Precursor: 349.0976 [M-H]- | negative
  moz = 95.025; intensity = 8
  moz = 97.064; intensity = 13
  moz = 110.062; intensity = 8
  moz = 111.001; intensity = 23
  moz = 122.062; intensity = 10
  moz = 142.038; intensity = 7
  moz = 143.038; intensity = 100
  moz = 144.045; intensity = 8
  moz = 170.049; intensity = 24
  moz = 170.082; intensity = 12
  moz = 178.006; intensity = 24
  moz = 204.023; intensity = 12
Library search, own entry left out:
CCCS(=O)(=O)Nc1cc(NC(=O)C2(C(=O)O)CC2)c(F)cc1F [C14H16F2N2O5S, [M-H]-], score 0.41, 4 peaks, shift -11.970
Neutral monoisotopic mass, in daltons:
350.1033
Candidate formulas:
C17H19ClN2O4 (+4.4 ppm), C13H23N2O5PS (-4.7 ppm), C19H10N8 (+5.8 ppm); 102 CHNOPSFCl formulas within 10 ppm
Suggest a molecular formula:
C17H19ClN2O4
Equivalents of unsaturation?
9
Give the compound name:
2-[4-({[3-(4-chlorophenyl)-1,2-oxazol-5-yl]methyl}amino)oxan-4-yl]acetic acid
SMILES:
O=C(O)CC1(NCc2cc(-c3ccc(Cl)cc3)no2)CCOCC1
Which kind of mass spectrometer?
Bruker timsTOF Pro 2
Energy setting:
60 eV
Collision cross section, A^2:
186.2
